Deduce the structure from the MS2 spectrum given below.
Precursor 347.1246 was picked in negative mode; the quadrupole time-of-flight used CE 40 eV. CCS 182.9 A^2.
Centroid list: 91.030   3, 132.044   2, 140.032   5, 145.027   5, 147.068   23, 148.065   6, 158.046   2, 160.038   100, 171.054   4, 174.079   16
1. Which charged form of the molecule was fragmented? [M-H]-
2. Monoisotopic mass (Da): 348.1310
3. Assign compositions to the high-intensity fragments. 174.079 C8H8N5-; 171.054 C8H5N5-; 160.038 C7H5F3N-; 147.068 C7H7N4-; 145.027 C7H4F3-; 140.032 C7H4F2N-
4. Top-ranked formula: C16H15F3N6
5. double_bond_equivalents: 11
6. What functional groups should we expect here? aniline nitrogen, benzene ring, pyrazole, pyrimidine, trifluoromethyl
7. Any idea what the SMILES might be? Cn1ncc2c(NC3CN(c4ccc(C(F)(F)F)cc4)C3)ncnc21
